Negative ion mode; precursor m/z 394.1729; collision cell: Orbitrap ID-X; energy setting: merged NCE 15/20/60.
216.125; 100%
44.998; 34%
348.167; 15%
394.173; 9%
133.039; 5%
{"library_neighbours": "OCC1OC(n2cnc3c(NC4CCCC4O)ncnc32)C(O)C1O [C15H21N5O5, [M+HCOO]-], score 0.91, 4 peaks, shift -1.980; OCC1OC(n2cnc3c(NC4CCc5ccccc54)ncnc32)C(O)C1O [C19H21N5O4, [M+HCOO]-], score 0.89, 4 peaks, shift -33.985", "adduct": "[M+HCOO]-", "candidate_formulas": "C16H23N5O4 (-0.9 ppm), C16H29ClFN3S (-2.2 ppm), C11H26F3N5O2S (-3.5 ppm); 18 CHNOPSFCl formulas within 5 ppm", "formula": "C16H23N5O4", "groups": "alcohol; imidazole; pyrimidine", "smiles": "OCC1OC(n2cnc3c(NC4CCCCC4)ncnc32)C(O)C1O", "name": "N6-Cyclohexyladenosine"}
